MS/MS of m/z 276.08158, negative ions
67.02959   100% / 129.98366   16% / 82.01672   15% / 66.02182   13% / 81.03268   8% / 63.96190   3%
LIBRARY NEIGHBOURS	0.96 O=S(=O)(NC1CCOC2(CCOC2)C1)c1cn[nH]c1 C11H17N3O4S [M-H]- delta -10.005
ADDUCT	[M-H]-
CANDIDATE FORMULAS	C13H15N3O2S (+1.3 ppm), C10H16FN3O3S (-2.8 ppm), C10H13F6NO (-4.6 ppm); 16 CHNOPSFCl formulas within 5 ppm
FORMULA	C13H15N3O2S
FRAGMENTS	129.98366 C3H2N2O2S-, 67.02959 C3H3N2-, 66.02182 C3H2N2-
SMILES	O=S(=O)(NC1CCCc2ccccc21)c1cn[nH]c1
INSTRUMENT	Orbitrap ID-X
COLLISION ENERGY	NCE 60%
